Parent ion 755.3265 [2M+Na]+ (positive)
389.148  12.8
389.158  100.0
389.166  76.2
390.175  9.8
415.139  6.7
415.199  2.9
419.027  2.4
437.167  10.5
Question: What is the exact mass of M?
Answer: 366.1692
Question: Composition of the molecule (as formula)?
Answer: C20H22N4O3
Question: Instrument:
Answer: Bruker timsTOF Pro 2
Question: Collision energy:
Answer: 40 eV
Question: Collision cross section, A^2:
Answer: 267.7
